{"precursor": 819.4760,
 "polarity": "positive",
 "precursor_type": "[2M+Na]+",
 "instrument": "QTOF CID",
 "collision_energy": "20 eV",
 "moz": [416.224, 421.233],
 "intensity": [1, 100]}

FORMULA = C21H30N6O2
